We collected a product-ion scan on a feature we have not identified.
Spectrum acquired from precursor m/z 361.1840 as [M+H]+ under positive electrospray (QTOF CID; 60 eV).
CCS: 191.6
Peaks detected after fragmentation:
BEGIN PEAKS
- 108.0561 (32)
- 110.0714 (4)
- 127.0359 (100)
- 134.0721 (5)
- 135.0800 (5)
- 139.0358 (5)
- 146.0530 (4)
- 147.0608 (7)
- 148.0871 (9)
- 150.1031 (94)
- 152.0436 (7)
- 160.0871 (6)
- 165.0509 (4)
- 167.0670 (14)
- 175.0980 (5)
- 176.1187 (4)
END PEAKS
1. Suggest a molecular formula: C19H22F2N4O
2. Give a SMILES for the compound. N1(c2ccn(C)n2)CCCC(NC2CC(c3cc(F)cc(F)c3)C2)C1=O
